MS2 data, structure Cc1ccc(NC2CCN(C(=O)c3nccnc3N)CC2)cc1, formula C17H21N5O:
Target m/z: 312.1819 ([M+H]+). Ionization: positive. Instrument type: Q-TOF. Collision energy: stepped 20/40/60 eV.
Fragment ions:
**dominant (> 30 %)** 94.040 [C4H4N3+], 205.109 [C10H13N4O+], 122.036 [C5H4N3O+], 229.110, 84.081 [C5H10N+]
**intermediate (5–30 %)** 151.062 [C6H7N4O+], 312.183 [C17H22N5O+]
**minor (≤ 5 %)** 211.098, 67.030
